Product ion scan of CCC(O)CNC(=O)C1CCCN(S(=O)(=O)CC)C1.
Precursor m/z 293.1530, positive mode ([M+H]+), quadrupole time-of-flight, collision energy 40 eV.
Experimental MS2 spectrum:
mz,intensity,formula
82.066,4,C5H8N+
83.074,5,C5H9N+
84.082,95,C5H10N+
112.076,3,C6H10NO+
112.112,13,C7H14N+
122.028,41,C3H8NO2S+
148.043,5,C5H10NO2S+
176.075,100,C7H14NO2S+
CCS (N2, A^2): 161.8
